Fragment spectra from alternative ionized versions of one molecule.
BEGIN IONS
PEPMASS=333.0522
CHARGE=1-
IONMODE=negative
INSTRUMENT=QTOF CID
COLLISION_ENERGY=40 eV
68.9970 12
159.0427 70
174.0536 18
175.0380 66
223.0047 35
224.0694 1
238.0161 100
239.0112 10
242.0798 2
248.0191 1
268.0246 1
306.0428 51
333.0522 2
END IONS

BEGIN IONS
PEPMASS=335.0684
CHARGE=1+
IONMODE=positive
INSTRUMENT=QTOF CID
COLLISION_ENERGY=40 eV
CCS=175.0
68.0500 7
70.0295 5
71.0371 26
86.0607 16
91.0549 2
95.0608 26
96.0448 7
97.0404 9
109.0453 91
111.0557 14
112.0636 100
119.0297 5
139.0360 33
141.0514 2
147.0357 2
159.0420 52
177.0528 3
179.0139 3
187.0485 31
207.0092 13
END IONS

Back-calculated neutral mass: 334.0595 from 333.0522 as [M-H]-; 334.0611 from 335.0684 as [M+H]+.
formula: C13H13F3N2O3S
fragments: from the [M-H]- precursor, 238.0161 C8H7F3NO2S-, 223.0047 C8H6F3O2S-, 159.0427 C8H6F3-
smiles: C(c1ccc(S(=O)(=O)Nc2onc(C)c2C)cc1)C(F)(F)F
